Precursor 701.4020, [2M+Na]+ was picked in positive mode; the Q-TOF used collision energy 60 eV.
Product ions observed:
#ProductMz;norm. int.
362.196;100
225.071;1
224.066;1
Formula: C19H25N5O
Precursor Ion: C38H50N10NaO2+
Rdbe: 10
Smiles: CN1CCN(C(=O)c2ncn(-c3ccccc3)n2)C2(CCCCC2)C1
Name: 4-methyl-1-(1-phenyl-1H-1,2,4-triazole-3-carbonyl)-1,4-diazaspiro[5.5]undecane
